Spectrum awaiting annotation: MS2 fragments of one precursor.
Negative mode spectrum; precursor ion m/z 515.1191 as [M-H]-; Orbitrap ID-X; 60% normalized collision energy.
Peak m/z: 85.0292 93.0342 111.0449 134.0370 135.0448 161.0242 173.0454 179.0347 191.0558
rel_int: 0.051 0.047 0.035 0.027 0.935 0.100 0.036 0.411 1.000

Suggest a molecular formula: C25H24O12. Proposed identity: Cynarin. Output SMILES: O=C(C=Cc1ccc(O)c(O)c1)OC1CC(OC(=O)C=Cc2ccc(O)c(O)c2)(C(=O)O)CC(O)C1O.
